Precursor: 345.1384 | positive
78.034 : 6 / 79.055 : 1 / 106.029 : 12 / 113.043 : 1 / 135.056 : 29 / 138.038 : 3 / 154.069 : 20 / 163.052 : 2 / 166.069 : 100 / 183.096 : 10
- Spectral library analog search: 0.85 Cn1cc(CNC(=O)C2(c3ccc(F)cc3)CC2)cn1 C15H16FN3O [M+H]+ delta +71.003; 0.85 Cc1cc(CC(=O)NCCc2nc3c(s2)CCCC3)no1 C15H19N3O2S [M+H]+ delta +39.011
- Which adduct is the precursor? [M+H]+
- Candidate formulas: C17H17F5N2 (-0.2 ppm), C17H20N4O2S (+1.2 ppm), C9H16F4N8O2 (-6.1 ppm), C9H19ClF2N8O2 (+6.9 ppm); 72 CHNOPSFCl formulas within 10 ppm
- Formula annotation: C17H20N4O2S
- Major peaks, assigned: 166.069 C9H12NS+, 154.069 C8H12NS+, 135.056 C7H7N2O+
- Which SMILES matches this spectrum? C(Cc1nc2c(s1)CCCC2)NC(=O)CNC(=O)c1ccccn1
- MS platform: Bruker timsTOF Pro 2
- Collision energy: 40 eV
- CCS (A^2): 179.4
